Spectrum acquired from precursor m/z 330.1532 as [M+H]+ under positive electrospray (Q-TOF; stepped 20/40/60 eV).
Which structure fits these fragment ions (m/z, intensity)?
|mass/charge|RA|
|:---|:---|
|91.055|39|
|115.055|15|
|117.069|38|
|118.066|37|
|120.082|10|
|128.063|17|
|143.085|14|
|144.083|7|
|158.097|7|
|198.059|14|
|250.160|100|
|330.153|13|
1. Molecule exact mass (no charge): 329.1449
2. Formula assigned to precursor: C19H24NO2S+
3. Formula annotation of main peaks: 250.160 C18H20N+, 117.069 C9H9+, 91.055 C7H7+
4. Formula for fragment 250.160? C18H20N+
5. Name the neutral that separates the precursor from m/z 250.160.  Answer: CH4O2S
6. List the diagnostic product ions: 91.055 = benzyl/tropylium
7. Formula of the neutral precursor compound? C19H23NO2S
8. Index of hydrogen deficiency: 9
9. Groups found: aniline nitrogen, benzene ring
10. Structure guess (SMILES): CS(=O)(=O)Cc1ccccc1NCCC1CC1c1ccccc1
11. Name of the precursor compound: rac-2-(methanesulfonylmethyl)-N-{2-[(1R,2S)-2-phenylcyclopropyl]ethyl}aniline
